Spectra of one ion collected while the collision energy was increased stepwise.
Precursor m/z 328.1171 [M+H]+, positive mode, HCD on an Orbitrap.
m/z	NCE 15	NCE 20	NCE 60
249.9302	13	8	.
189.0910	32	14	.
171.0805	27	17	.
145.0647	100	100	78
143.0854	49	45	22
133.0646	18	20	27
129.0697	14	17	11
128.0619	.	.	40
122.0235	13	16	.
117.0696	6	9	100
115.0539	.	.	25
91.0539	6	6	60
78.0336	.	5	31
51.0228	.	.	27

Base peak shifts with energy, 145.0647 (C10H9O+) first, then 117.0696 (C9H9+) at the top of the ramp.
- Assign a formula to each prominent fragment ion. 189.0910 C12H13O2+; 171.0805 C12H11O+; 145.0647 C10H9O+; 143.0854 C11H11+; 133.0646 C9H9O+; 129.0697 C10H9+; 128.0619 C10H8+; 122.0235 C6H4NO2+
- Elemental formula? C18H17NO5
- Classification: Benzene and substituted derivatives / Nitrobenzenes
- Proposed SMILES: O=C1OC(COc2ccccc2[N+](=O)[O-])CC1Cc1ccccc1
- Exam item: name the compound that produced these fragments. 3BDO
